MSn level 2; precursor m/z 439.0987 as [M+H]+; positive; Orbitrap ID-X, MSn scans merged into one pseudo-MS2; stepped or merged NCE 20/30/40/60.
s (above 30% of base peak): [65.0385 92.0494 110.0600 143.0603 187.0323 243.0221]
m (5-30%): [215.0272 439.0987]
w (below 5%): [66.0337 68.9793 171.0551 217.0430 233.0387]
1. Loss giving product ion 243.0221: C10H13ClN2
2. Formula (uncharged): C22H19ClN4O2S
3. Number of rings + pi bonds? 15
4. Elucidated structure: Cc1ccc2nc3sc(C(=O)N4CCN(c5cccc(Cl)c5)CC4)cc3c(=O)n2c1
